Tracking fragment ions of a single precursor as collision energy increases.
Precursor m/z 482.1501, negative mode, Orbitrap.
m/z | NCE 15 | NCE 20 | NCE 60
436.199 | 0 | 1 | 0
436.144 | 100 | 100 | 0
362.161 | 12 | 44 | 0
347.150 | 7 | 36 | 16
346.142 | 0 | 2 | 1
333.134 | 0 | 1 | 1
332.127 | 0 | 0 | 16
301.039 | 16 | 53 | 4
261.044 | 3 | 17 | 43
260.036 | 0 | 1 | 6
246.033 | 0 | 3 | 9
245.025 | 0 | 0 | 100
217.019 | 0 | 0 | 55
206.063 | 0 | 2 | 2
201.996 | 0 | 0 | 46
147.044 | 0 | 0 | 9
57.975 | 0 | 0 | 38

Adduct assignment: [M+HCOO]-
MS2 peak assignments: 436.144 C22H22N5O3S-; 301.039 C13H9N4O3S-; 261.044 C11H9N4O2S-; 217.019 C9H5N4OS-; 57.975 CNS-
Q: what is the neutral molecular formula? C22H23N5O3S
Annotation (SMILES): COc1cccc2cc(-c3nnc(SCC(=O)Nc4ccccc4C(C)C)n3N)oc12
